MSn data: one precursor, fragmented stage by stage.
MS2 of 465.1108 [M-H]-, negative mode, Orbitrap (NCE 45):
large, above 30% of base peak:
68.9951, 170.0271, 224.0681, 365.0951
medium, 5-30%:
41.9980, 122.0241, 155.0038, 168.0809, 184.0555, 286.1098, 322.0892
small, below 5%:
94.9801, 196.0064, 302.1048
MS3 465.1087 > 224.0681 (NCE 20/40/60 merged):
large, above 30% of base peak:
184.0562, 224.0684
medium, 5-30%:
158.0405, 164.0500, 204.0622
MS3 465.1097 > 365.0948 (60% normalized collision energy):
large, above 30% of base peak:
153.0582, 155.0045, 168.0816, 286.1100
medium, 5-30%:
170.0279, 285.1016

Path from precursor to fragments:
C22H20F3N2O4S- -(C10H11NO4S)-> C12H9F3N-
Question: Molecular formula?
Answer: C22H21F3N2O4S
Question: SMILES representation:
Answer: Cc1c(C(=O)Nc2ccc(S(C)(=O)=O)cc2)cn(CCO)c1-c1ccccc1C(F)(F)F
Question: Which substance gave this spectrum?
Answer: Esaxerenone
